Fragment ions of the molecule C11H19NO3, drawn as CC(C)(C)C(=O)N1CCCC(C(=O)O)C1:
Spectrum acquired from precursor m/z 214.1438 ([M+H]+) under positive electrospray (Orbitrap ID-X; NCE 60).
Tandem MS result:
LARGE (30-100%): 57.070. MEDIUM (5-30%): 84.080,41.038. SMALL (0-5%): 56.049.
